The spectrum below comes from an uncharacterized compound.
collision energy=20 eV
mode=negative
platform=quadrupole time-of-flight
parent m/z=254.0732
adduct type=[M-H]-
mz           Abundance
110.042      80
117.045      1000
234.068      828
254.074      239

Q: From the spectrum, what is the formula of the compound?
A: C14H10FN3O
Q: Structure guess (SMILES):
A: O=C(Nc1ccccc1F)c1cnn2ccccc12
